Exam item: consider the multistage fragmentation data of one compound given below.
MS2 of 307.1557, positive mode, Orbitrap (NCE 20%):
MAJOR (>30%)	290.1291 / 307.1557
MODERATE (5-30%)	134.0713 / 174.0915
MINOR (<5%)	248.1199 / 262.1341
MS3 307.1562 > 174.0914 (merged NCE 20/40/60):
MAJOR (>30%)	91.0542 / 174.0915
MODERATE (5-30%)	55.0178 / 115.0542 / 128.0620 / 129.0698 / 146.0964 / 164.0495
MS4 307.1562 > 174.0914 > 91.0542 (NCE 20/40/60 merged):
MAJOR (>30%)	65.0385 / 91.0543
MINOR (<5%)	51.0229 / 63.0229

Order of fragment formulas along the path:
C18H19N4O+ -(C7H7N3)-> C11H12NO+ -(C4H5NO)-> C7H7+
Adduct	[M+H]+
Formula	C18H18N4O
Smiles	C1CC(=O)NC(c2ccccc2)C1Nc1cc(C)c(C#N)cn1
Name	rac-4-methyl-6-{[(2R,3S)-6-oxo-2-phenylpiperidin-3-yl]amino}pyridine-3-carbonitrile
